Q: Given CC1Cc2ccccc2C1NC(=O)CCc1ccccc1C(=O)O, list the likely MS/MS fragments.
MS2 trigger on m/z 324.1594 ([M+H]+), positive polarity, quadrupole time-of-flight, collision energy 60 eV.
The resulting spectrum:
# strong (30-100%)
91.0546 [C7H7+] 103.0549 [C8H7+] 131.0865 [C10H11+]
# medium (5-30%)
115.0553 [C9H7+] 116.0629 [C9H8+] 129.0708 [C10H9+] 130.0669 [C9H8N+] 131.0510 [C9H7O+] 148.0767 [C9H10NO+]
# weak (0-5%)
77.0392 [C6H5+] 105.0708 [C8H9+] 128.0627 [C10H8+] 159.0446 [C10H7O2+]
